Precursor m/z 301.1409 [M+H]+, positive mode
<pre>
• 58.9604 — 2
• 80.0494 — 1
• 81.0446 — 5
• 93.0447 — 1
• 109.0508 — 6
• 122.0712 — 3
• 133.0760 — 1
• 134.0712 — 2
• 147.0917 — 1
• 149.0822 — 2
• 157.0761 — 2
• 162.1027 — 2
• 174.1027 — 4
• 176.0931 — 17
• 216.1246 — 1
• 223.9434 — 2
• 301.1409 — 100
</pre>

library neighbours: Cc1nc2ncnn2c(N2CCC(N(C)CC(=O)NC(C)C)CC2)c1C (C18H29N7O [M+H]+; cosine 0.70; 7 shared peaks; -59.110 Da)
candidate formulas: C14H16N6O2 (+0.5 ppm), C11H25O7P (-0.6 ppm), C13H20F4O3 (-4.1 ppm); 19 CHNOPSFCl formulas within 5 ppm
formula: C14H16N6O2
fragments: 176.0931 C8H10N5+
smiles: Cc1nc2ncnn2c(N2CC3C(=O)N(C)C(=O)C3C2)c1C
instrument: Orbitrap ID-X
collision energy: stepped or merged NCE 20/60
